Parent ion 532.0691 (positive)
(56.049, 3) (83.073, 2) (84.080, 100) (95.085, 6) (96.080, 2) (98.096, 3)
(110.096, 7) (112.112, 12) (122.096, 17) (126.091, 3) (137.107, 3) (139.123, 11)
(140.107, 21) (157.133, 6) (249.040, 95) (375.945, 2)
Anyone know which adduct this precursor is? [M+H]+. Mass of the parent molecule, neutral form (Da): 531.0631. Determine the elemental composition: C21H21F3IN3O2. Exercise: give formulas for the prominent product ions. 249.040 C13H6F3NO+, 157.133 C8H17N2O+, 140.107 C8H14NO+, 139.123 C8H15N2+, 122.096 C8H12N+, 112.112 C7H14N+, 110.096 C7H12N+, 84.080 C5H10N+. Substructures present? amide, alcohol, secondary amine, aniline nitrogen, benzene ring, piperidine, aryl fluoride. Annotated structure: O=C(c1ccc(F)c(F)c1Nc1ccc(I)cc1F)N1CC(O)(C2CCCCN2)C1. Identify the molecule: Cobimetinib. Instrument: Orbitrap ID-X. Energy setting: 30% (normalized).
